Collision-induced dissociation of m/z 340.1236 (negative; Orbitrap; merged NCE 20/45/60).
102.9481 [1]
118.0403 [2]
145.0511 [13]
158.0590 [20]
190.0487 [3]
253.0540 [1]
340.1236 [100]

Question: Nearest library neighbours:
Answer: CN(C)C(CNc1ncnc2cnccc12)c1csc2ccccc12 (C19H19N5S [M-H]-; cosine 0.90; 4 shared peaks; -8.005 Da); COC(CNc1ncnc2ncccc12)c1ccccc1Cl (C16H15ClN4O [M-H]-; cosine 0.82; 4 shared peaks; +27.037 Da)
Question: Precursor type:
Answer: [M-H]-
Question: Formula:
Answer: C17H19N5OS
Question: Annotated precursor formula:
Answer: C17H18N5OS-
Question: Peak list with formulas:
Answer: 158.0590 C8H6N4-; 145.0511 C7H5N4-
Question: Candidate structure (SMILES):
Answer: c1cnc2ncnc(NCC(c3ccsc3)N3CCOCC3)c2c1
